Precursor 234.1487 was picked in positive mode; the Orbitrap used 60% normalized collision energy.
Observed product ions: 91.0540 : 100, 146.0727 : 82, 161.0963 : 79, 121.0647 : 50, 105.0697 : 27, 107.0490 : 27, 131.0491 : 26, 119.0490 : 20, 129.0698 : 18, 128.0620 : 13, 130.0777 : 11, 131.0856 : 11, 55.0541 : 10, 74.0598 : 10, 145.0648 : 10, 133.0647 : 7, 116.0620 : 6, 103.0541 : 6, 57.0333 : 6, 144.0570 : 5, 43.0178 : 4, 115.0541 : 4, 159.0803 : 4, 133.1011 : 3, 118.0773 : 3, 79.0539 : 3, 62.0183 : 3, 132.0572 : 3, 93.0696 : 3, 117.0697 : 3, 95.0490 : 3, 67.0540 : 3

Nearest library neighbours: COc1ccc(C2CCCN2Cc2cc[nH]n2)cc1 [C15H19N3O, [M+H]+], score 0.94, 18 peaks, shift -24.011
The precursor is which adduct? [M+H]+
Q: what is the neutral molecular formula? C14H19NO2
Which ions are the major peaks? 161.0963 C11H13O+; 146.0727 C10H10O+; 121.0647 C8H9O+; 105.0697 C8H9+; 91.0540 C7H7+
What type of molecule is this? Benzenoids > Tetralins
Molecule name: 8-M-PDOT
Structure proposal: CCC(=O)NC1CCc2cccc(OC)c2C1
